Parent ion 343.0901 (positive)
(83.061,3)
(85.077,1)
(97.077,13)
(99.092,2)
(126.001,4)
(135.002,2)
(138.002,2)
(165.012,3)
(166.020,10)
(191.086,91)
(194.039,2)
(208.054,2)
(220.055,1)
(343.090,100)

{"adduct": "[M+H]+", "candidate_formulas": "C8H19ClF3N4O3P (-2.1 ppm), C13H18N4O3S2 (+2.3 ppm), C12H14N4O8 (+4.9 ppm), C14H21Cl2FO4 (+8.0 ppm), C10H20ClN4O5P (-9.2 ppm); 105 CHNOPSFCl formulas within 10 ppm", "formula": "C13H18N4O3S2", "smiles": "CCS(=O)(=O)N1CCN(Cc2nc3ccsc3c(=O)[nH]2)CC1", "name": "2-{[4-(ethanesulfonyl)piperazin-1-yl]methyl}-3H,4H-thieno[3,2-d]pyrimidin-4-one", "instrument": "Bruker timsTOF Pro 2", "collision_energy": "20/40/60 eV combined", "ccs": "172.3"}
